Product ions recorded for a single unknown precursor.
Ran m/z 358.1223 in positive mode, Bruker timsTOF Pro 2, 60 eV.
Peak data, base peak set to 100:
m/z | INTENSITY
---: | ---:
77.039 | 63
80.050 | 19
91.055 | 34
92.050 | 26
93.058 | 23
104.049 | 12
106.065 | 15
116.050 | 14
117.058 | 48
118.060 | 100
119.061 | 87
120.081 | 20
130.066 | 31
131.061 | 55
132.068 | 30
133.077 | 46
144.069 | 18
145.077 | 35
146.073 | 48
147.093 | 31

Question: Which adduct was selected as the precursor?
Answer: [M+H]+
Question: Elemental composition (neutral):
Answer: C18H19N3O3S
Question: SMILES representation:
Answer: O=C1CC(NS(=O)(=O)c2ccccc2)C(c2cccnc2)N1C1CC1
